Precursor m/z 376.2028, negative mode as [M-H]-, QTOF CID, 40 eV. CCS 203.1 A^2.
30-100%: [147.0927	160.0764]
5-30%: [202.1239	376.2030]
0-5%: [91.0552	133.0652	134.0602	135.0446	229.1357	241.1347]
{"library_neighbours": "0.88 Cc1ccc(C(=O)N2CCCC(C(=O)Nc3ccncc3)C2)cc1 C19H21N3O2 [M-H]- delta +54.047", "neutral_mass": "377.2103", "candidate_formulas": "C23H27N3O2 (-0.7 ppm), C17H29F2N3O4 (-6.7 ppm), C19H33ClFNO3 (-8.5 ppm), C18H27N5O4 (+10.0 ppm); 43 CHNOPSFCl formulas within 10 ppm", "formula": "C23H27N3O2", "fragments": "229.1357 C14H17N2O-, 202.1239 C13H16NO-, 160.0764 C10H10NO-, 147.0927 C9H11N2-, 134.0602 C8H8NO-", "smiles": "c1(C)ccc(C(=O)N2CCCC(C(=O)Nc3cc4c(cn3)CCCC4)C2)cc1"}
